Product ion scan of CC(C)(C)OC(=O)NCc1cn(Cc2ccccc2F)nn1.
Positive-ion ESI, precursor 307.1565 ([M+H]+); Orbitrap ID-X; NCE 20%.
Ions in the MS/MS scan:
small peaks (≤ 5 %) | 208.088
mid-size peaks (5–30 %) | 109.045 [C7H6F+] 190.078 [C10H9FN3+]
big peaks (> 30 %) | 162.071 207.104 [C10H12FN4+] 251.094 [C11H12FN4O2+]
